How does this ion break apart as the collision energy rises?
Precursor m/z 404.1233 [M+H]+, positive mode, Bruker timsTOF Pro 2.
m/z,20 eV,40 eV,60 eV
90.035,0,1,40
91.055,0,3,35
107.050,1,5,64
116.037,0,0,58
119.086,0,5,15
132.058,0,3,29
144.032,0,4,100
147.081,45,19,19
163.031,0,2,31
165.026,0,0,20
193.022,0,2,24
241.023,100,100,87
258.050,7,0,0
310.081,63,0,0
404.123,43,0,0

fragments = 310.081 C14H11F3N3O2+, 241.023 C10H4F3N2O2+, 147.081 C10H11O+, 116.037 C7H4N2+
formula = C20H16F3N3O3
smiles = O=C(c1cccc(-c2noc(C(F)(F)F)n2)c1)N1CCCC1c1ccc(O)cc1
